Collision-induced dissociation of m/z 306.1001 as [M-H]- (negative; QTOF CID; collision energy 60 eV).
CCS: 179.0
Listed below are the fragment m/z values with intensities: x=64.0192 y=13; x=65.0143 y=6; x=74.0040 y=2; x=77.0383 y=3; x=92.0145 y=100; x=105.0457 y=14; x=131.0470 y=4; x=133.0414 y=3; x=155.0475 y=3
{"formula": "C16H13N5O2", "groups": "amide; benzene ring; furan; imidazole; pyrazole", "smiles": "Cn1cnc2ccc(NC(=O)c3cc(-c4ccco4)[nH]n3)cc21"}
